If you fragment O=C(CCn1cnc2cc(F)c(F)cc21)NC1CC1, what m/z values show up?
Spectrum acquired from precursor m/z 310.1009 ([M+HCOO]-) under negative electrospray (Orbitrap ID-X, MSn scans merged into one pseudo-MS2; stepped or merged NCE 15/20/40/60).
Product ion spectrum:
41.014 2
44.998 42
86.004 5
113.015 10
133.021 7
153.027 100
264.095 25
